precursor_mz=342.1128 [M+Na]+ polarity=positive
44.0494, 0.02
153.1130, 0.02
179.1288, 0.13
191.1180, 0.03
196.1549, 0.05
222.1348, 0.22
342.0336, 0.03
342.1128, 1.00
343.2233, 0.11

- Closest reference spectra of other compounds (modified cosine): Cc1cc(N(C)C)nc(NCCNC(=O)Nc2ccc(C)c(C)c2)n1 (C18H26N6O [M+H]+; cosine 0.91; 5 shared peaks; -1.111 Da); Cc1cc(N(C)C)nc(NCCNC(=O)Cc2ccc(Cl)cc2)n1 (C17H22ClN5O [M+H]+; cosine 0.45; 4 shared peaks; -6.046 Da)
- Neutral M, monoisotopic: 319.1242
- Elemental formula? C17H21NO3S
- Anyone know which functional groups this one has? amide; alcohol; furan; thiophene
- Enter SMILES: N(CC1(c2ccc(C(C)O)s2)CCCC1)C(=O)c1ccco1
- Record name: N-((1-(5-(1-hydroxyethyl)thiophen-2-yl)cyclopentyl)methyl)furan-2-carboxamide
- MS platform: Orbitrap ID-X
- Energy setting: stepped or merged NCE 20/45/60
